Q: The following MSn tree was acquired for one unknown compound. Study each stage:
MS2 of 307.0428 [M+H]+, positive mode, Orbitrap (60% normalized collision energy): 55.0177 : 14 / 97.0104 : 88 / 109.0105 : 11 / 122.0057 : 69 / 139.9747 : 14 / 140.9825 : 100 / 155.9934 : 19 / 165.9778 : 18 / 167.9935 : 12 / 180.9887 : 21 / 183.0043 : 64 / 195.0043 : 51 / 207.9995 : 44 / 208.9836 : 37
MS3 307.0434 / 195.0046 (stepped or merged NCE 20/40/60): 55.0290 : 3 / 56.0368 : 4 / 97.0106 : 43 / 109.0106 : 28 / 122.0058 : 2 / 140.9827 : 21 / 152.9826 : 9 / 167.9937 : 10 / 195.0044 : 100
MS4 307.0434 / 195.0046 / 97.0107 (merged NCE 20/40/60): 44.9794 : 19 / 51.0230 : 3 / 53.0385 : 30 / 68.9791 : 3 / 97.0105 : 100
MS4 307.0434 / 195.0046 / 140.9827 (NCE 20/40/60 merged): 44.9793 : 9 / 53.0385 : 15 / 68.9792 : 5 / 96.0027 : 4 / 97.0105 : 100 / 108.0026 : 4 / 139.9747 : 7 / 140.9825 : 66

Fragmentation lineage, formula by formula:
C11H11N6OS2+, minus C3H4N4O gives C8H7N2S2+, minus C2H2N2 gives C6H5S2+
Empirical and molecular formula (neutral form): C11H10N6OS2. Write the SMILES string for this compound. O=C(CCn1cnnn1)Nc1nc(-c2cccs2)cs1.
